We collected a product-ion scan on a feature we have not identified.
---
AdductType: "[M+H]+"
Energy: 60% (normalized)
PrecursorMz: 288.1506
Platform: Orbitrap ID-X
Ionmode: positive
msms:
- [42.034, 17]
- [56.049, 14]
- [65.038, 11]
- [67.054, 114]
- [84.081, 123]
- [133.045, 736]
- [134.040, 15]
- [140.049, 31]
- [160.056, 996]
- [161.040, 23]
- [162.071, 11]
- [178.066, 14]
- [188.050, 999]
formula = C16H18FN3O
smiles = NC(CNC(=O)c1c[nH]cc1-c1ccc(F)cc1)C1CC1
